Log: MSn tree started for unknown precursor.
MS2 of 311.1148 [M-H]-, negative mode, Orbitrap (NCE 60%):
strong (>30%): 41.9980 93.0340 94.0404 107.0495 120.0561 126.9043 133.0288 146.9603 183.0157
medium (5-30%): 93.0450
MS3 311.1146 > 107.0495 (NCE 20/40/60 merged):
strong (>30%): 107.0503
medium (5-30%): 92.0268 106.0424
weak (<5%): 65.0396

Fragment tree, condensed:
C16H15N4O3- -(C9H8N4O2)-> C7H7O-
{"formula": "C16H16N4O3", "smiles": "O=C(Cc1ccc2c(c1)OCO2)N1CC(Nc2ccncn2)C1"}
